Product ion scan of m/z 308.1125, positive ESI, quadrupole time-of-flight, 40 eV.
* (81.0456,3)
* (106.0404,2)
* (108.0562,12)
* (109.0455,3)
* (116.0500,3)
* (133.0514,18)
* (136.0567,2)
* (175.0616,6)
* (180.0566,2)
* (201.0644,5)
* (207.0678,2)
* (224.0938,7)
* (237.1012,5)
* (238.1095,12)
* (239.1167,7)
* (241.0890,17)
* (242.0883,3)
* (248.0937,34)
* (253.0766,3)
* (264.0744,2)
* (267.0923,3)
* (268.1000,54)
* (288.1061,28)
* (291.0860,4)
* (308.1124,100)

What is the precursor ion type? [M+H]+. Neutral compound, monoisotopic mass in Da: 307.1045. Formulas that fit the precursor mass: C8H20ClF2N5OS (+2.3 ppm), C14H12F3N5 (+2.4 ppm), C19H17NOS (+7.0 ppm); 39 CHNOPSFCl formulas within 10 ppm. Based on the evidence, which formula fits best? C14H12F3N5. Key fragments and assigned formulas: 288.1061 C14H12F2N5+, 268.1000 C14H11FN5+, 248.0937 C14H10N5+. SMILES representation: Cn1cnc2c(Nc3cccc(CC(F)(F)F)c3)ncnc21. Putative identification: 9-methyl-N-[3-(2,2,2-trifluoroethyl)phenyl]-9H-purin-6-amine.
